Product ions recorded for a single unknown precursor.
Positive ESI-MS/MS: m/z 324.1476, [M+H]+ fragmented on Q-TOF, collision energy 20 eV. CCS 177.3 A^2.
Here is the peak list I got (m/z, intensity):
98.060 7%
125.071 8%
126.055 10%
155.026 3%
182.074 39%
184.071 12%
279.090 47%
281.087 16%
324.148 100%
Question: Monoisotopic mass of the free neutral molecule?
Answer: 323.1401
Question: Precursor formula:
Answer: C16H23ClN3O2+
Question: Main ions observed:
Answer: 279.090 C14H16ClN2O2+; 182.074 C10H13ClN+; 126.055 C6H8NO2+; 125.071 C6H9N2O+; 98.060 C5H8NO+
Question: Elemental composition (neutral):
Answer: C16H22ClN3O2
Question: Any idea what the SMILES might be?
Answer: CN(C)CC(NC(=O)CN1CCCC1=O)c1ccc(Cl)cc1
